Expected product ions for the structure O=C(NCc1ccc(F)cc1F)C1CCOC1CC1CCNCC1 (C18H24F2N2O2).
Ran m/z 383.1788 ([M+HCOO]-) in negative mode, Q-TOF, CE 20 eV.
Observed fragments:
337.175:100 317.168:73 287.155:3 149.028:8 125.040:6
Ion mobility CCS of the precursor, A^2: 189.6
